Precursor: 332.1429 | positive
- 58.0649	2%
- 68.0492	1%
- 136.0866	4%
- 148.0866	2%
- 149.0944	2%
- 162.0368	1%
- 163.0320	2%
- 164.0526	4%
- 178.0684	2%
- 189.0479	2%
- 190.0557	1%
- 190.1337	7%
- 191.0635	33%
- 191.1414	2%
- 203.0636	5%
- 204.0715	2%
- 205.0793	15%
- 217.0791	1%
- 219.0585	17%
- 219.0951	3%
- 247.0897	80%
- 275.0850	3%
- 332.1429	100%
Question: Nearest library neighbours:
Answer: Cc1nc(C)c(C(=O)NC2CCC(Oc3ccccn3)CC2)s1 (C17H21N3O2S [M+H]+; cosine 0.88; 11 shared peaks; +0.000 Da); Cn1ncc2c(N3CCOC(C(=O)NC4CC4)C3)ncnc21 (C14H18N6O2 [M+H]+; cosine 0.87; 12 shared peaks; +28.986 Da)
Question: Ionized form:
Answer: [M+H]+
Question: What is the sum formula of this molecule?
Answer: C17H21N3O2S
Question: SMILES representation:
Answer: CCc1cccc2sc(N3CCOC(C(=O)NC4CC4)C3)nc12
Question: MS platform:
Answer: Orbitrap ID-X
Question: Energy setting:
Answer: NCE 20/45/60 merged
